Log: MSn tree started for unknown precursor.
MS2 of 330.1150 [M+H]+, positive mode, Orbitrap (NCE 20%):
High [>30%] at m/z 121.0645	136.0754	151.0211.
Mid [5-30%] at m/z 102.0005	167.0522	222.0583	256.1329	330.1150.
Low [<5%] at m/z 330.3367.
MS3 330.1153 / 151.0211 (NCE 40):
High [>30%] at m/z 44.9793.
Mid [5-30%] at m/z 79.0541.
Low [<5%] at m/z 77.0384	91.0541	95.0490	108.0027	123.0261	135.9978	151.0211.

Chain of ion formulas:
C18H20NO3S+, minus C10H13NO2 gives C8H7OS+
Which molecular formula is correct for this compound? C18H19NO3S. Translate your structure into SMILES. COc1ccc(C2SCC(=O)N2Cc2cccc(OC)c2)cc1.
